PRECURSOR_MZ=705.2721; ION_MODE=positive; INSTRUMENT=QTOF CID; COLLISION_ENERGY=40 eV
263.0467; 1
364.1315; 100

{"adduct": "[2M+Na]+", "neutral_mass": "341.1409", "formula": "C15H23N3O4S"}
